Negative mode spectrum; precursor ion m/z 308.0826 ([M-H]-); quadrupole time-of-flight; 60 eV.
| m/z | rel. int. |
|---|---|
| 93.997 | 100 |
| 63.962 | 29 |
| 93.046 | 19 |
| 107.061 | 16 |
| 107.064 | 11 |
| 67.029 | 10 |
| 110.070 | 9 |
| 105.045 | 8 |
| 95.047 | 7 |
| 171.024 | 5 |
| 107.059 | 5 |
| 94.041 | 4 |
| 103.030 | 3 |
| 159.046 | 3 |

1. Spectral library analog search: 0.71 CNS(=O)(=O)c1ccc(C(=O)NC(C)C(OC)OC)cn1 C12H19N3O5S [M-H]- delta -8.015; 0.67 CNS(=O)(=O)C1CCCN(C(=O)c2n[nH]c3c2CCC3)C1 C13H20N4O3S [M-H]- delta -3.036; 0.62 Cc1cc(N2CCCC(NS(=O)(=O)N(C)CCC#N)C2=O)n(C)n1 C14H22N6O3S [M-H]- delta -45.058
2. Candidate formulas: C12H15N5O3S (+1.0 ppm), C9H13F2N5O5 (+4.5 ppm), C11H17ClF5NO (-6.5 ppm); 50 CHNOPSFCl formulas within 10 ppm
3. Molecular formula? C12H15N5O3S
4. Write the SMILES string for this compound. CNS(=O)(=O)c1ccc(C(=O)NC(C)c2cc[nH]n2)cn1
